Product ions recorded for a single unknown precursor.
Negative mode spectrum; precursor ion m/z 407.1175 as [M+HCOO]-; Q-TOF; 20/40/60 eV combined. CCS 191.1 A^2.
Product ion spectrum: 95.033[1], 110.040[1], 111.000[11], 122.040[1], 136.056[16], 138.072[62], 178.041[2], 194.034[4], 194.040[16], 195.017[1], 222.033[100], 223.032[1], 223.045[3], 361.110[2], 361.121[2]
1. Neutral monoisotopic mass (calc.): 362.1197
2. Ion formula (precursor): C20H21ClFN2O4-
3. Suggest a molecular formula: C19H20ClFN2O2
4. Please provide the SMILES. c1cc(C(=O)NCCCC(=O)N(CC)c2ccc(F)cc2)ccc1Cl
5. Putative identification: 4-[(4-chlorophenyl)formamido]-N-ethyl-N-(4-fluorophenyl)butanamide
